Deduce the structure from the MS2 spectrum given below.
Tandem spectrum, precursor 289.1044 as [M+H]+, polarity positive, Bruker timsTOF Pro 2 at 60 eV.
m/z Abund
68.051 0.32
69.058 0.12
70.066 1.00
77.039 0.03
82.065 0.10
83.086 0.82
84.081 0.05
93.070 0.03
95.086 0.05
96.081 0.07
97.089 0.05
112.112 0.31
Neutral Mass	288.0966
Precursor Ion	C12H21N2O2S2+
Fragments	83.086 C6H11+, 70.066 C4H8N+, 68.051 C4H6N+
Diagnostic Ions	84.081 = tetrahydropyridinium (piperidine type)
Formula	C12H20N2O2S2
Rdbe	4
Groups	secondary amine, sulfonamide, piperidine, thiophene
Smiles	Cc1csc(S(=O)(=O)NC2CCNCC2(C)C)c1
